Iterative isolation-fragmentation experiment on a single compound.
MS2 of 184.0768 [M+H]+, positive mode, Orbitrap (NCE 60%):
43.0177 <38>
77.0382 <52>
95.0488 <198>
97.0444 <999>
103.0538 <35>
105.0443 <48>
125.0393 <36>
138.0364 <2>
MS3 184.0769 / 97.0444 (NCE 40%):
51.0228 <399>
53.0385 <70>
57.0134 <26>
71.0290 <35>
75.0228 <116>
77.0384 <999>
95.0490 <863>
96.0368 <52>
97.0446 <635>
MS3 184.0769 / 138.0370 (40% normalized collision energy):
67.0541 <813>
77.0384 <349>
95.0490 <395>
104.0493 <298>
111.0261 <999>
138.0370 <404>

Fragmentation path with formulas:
C9H11FNO2+, minus C3H5NO2 gives C6H6F+
- Neutral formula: C9H10FNO2
- SMILES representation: NC(CC(=O)O)c1cccc(F)c1
- Known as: 3-amino-3-(3-fluorophenyl)propanoic acid
